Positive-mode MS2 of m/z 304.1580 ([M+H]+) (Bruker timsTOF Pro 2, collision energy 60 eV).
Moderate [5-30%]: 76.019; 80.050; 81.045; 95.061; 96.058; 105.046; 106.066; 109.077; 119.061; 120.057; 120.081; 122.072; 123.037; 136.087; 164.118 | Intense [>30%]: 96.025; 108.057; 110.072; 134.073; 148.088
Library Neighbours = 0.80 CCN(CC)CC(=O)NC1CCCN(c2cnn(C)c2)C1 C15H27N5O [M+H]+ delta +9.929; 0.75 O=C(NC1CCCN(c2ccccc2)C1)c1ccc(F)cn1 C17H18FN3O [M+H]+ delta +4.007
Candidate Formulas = C15H18FN5O (+3.9 ppm), C10H24F2N3O3P (-5.3 ppm), C12H22FN5OS (-7.2 ppm); 21 CHNOPSFCl formulas within 10 ppm
Formula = C15H18FN5O
Precursor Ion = C15H19FN5O+
Fragments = 164.118 C9H14N3+, 136.087 C7H10N3+, 123.037 C6H4FN2+, 119.061 C7H7N2+, 96.025 C5H3FN+
Smiles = Cn1nccc1N1CCCC(NC(=O)c2ccc(F)cn2)C1
